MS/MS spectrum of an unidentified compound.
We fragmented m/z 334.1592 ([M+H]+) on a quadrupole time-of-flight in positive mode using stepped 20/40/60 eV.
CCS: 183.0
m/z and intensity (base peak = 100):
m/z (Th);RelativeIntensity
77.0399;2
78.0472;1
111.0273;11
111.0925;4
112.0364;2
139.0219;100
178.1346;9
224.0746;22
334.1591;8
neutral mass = 333.1511
precursor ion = C17H24N3O2S+
formula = C17H23N3O2S
rdbe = 8
smiles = C(=O)(NC1CCOC1c1c(C)nn(C)c1C)c1cc(C)sc1C
